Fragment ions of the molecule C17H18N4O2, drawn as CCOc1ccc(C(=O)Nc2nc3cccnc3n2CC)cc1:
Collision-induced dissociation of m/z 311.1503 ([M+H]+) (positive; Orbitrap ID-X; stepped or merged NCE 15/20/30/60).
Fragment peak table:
major [>30%] | 121.0281 [C7H5O2+] 149.0593 [C9H9O2+] 311.1503 [C17H19N4O2+]
moderate [5-30%] | 65.0383 [C5H5+] 111.0437
